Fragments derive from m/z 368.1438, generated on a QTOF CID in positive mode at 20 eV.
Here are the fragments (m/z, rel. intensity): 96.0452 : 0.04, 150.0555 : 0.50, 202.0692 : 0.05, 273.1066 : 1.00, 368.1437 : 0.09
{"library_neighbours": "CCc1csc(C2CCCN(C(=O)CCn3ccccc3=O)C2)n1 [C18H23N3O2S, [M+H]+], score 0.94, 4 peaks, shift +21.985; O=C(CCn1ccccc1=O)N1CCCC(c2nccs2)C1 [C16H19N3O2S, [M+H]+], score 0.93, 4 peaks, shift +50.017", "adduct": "[M+H]+", "neutral_mass": "367.1354", "formula": "C20H21N3O2S", "name": "1-{3-[3-(1,3-benzothiazol-2-yl)piperidin-1-yl]-3-oxopropyl}-1,2-dihydropyridin-2-one", "smiles": "O=C(CCn1ccccc1=O)N1CCCC(c2nc3ccccc3s2)C1"}
